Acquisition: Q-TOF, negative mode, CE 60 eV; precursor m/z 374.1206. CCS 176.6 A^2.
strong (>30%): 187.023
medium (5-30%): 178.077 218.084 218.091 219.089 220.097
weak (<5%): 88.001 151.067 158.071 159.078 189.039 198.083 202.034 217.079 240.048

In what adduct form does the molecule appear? [M+HCOO]-. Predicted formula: C12H14F3N7O. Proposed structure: NC(=O)N1CCCN(c2ccc3nnc(C(F)(F)F)n3n2)CC1.
